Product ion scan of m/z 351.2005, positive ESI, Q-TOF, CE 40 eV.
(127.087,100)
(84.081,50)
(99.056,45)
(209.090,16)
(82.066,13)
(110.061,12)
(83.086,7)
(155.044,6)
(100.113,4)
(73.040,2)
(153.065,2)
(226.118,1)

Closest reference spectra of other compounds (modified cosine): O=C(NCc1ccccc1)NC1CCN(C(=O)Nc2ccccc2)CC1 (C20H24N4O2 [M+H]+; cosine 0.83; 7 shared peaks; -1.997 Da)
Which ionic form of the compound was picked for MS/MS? [M+H]+
Neutral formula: C15H25F3N4O2
Molecular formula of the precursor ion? C15H26F3N4O2+
Peak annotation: 209.090 C8H12F3N2O+, 127.087 C6H11N2O+, 99.056 C4H7N2O+, 84.081 C5H10N+, 82.066 C5H8N+
Proposed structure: O=C(NC1CCCCC1)NC1CCN(C(=O)NCC(F)(F)F)CC1
